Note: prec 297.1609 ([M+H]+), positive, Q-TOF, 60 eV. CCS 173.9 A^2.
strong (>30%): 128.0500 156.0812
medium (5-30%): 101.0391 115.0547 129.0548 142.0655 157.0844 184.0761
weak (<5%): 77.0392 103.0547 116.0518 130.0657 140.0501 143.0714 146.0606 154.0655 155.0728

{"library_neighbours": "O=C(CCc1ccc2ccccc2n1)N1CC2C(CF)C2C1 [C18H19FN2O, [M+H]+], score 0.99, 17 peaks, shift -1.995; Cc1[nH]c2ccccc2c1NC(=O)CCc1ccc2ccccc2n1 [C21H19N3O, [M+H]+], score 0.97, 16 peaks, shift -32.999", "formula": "C18H20N2O2", "fragments": "156.0812 C11H10N+, 142.0655 C10H8N+, 128.0500 C9H6N+", "diagnostic_ions": "77.0392 = phenyl", "smiles": "O=C(CCc1ccc2ccccc2n1)N1CC(O)C2(CC2)C1"}
